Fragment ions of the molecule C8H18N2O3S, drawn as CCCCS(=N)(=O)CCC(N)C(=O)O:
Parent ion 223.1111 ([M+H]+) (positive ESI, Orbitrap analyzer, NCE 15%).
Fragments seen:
1) 102.0546:1.000 C4H8NO2+
2) 122.0631:0.396 C4H12NOS+
3) 223.1114:0.254 C8H19N2O3S+
4) 56.0493:0.139 C3H6N+
5) 74.0597:0.125 C3H8NO+
6) 74.0233:0.048 C2H4NO2+
7) 84.0440:0.040 C4H6NO+
8) 100.0390:0.036 C4H6NO2+
9) 105.0365:0.035 C4H9OS+
10) 150.0217:0.031 C4H8NO3S+
11) 72.0441:0.024 C3H6NO+
12) 205.1007:0.023 C8H17N2O2S+
13) 62.9896:0.020 CH3OS+
